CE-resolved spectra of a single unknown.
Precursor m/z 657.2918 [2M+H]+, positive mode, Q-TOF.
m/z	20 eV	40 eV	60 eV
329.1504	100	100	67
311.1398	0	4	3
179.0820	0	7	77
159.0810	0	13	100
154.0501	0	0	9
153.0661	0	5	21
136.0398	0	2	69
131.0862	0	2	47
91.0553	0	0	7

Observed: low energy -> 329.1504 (C18H21N2O4+) base peak; high energy -> 159.0810 (C11H11O+) base peak.
1. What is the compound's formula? C18H20N2O4
2. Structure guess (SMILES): CC(NC(=O)c1ccn(C)c(=O)c1)C(Cc1ccccc1)C(=O)O
